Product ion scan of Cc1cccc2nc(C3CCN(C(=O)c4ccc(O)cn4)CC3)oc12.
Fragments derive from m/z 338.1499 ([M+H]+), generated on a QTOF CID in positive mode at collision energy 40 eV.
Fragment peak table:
94.029 100
94.066 7
122.024 42
122.060 7
141.010 7
169.006 32
174.092 20
200.107 6
217.134 45
